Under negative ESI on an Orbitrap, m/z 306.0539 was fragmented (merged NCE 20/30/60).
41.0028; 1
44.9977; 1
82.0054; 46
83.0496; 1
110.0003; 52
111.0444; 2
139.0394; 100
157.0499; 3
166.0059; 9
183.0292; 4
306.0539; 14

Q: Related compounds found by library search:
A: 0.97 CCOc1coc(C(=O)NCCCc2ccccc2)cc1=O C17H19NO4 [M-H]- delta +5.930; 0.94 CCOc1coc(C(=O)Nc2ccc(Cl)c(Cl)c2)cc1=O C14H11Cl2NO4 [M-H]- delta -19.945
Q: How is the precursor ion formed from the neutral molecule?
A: [M-H]-
Q: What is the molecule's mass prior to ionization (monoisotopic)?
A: 307.0611
Q: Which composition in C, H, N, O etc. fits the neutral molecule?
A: C15H14ClNO4
Q: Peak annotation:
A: 166.0059 C8H5ClNO-, 139.0394 C7H7O3-
Q: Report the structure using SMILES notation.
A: CCOc1coc(C(=O)NCc2ccccc2Cl)cc1=O
